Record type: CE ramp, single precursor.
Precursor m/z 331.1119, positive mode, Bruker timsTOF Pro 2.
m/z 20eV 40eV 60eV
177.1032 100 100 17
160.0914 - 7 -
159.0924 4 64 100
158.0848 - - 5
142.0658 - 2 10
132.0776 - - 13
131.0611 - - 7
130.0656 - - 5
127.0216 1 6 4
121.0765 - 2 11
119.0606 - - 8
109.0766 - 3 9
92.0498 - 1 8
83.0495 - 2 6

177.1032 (C10H13N2O+) is most intense at low collision energy but is overtaken by 159.0924 (C10H11N2+) at high collision energy.
Ionized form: [M+H]+. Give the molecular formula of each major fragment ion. 177.1032 C10H13N2O+; 159.0924 C10H11N2+; 142.0658 C10H8N+; 121.0765 C7H9N2+. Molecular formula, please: C17H18N2O3S. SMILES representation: Cc1occc1SCC(=O)Nc1ccccc1N1CCCC1=O.
